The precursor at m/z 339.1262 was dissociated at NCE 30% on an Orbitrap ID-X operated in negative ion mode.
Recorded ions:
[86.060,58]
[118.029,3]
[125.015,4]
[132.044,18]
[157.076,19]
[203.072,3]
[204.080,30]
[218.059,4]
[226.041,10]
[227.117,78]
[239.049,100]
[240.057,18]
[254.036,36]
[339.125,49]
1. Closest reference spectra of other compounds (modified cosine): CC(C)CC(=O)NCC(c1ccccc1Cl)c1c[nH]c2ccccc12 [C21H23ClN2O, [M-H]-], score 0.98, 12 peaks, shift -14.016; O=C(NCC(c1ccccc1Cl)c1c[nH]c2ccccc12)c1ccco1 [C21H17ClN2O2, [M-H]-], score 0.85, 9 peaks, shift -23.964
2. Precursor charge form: [M-H]-
3. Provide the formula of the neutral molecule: C20H21ClN2O
4. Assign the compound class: Organoheterocyclic compounds > Indoles and derivatives > Indoles
5. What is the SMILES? c1ccc(C(CNC(=O)C(C)C)c2c[nH]c3ccccc23)c(Cl)c1
